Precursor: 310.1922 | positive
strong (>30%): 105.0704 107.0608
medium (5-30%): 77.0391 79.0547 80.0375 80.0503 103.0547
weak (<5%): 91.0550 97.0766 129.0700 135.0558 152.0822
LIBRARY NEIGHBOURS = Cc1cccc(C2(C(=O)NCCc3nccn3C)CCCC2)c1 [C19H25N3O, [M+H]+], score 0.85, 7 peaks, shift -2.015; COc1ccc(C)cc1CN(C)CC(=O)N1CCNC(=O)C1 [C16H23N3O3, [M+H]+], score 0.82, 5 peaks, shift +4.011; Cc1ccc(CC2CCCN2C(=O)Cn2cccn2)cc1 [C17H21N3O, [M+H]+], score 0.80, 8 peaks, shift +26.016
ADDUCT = [M+H]+
CANDIDATE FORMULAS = C11H25ClFN7 (+1.7 ppm), C19H23N3O (+2.6 ppm), C17H28NO2P (-2.7 ppm), C11H27N5O3S (+4.7 ppm), C12H20FN9 (+7.6 ppm); 15 CHNOPSFCl formulas within 10 ppm
FORMULA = C19H23N3O
FRAGMENTS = 107.0608 C6H7N2+, 105.0704 C8H9+, 80.0503 C5H6N+, 79.0547 C6H7+, 77.0391 C6H5+
DIAGNOSTIC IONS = 77.0391 = phenyl
RDBE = 10
SMILES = Cc1cccc(C2(NC(=O)C(C)c3cncnc3)CCCC2)c1
INSTRUMENT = Bruker timsTOF Pro 2
COLLISION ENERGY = 60 eV
CCS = 178.3
